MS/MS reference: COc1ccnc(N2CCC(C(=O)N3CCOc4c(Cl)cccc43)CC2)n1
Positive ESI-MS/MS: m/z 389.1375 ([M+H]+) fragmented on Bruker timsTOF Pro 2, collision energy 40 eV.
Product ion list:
strong (>30%): 138.0669 [C6H8N3O+] 192.1138 [C10H14N3O+] 220.1086 [C11H14N3O2+]
medium (5-30%): 109.0403 [C5H5N2O+] 164.0827 [C8H10N3O+] 190.0981 [C10H12N3O+] 202.0981 [C11H12N3O+]
weak (<5%): 176.0827 [C9H10N3O+] 191.1053 264.0787 [C14H15ClNO2+]
Ion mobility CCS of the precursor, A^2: 191.6
